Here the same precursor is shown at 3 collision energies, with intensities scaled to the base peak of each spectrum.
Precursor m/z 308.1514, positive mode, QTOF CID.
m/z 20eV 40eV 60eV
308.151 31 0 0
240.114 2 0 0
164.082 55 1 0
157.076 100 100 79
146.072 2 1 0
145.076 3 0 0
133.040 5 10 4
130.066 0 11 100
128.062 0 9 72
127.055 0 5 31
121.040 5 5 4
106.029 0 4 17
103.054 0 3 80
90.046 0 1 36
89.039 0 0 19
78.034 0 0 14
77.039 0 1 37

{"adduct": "[M+H]+", "fragments": "164.082 C8H10N3O+; 157.076 C10H9N2+; 106.029 C6H4NO+; 90.046 C7H6+; 89.039 C7H5+; 78.034 C5H4N+; 77.039 C6H5+", "formula": "C17H17N5O", "smiles": "CNC(=O)c1cccnc1NCc1ccc(-n2cccn2)cc1"}
